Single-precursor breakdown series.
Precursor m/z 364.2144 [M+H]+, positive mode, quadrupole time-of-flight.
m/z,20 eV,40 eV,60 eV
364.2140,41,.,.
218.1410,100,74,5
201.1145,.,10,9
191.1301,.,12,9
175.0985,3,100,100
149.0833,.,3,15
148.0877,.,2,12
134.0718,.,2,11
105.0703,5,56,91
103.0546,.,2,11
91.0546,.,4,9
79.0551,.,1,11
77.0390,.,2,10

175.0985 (C9H11N4+) becomes the base peak at high energy, while 218.1410 (C11H16N5+) holds that role at low energy.
fragments: 218.1410 C11H16N5+; 191.1301 C10H15N4+; 175.0985 C9H11N4+; 149.0833 C7H9N4+; 148.0877 C8H10N3+; 134.0718 C7H8N3+; 105.0703 C8H9+; 103.0546 C8H7+
formula: C21H25N5O
name: 5,6-dimethyl-3-[4-(3-phenylbutanoyl)piperazin-1-yl]pyridazine-4-carbonitrile
smiles: Cc1nnc(N2CCN(C(=O)CC(C)c3ccccc3)CC2)c(C#N)c1C
